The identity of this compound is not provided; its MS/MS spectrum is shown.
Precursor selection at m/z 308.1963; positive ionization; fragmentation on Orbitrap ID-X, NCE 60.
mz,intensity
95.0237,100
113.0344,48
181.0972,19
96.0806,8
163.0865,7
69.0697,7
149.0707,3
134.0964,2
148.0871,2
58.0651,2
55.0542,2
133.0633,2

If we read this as [M+H]+, the neutral should be 308.1963 - 1.0073 = 307.1890 Da.
Formula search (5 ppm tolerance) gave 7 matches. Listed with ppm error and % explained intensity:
C11H26ClN7O +0.9 ppm, 19%
C10H26N7O2P +1.5 ppm, 33%
C16H25N3O3 -1.8 ppm, 100%
C9H22FN9O2 +3.2 ppm, 34%
Result: C16H25N3O3 explains the most MS/MS signal at -1.8 ppm, RDBE 6.
Formulas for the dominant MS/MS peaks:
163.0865 C9H11N2O+, loss of C7H15NO2
96.0806 C6H10N+, loss of C10H16N2O3
95.0237 C4H3N2O+, loss of C12H23NO2
69.0697 C5H9+, loss of C11H17N3O3
Result: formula C16H25N3O3, SMILES COCC1(O)CCN(C(=O)c2ccn(C3CCCC3)n2)CC1
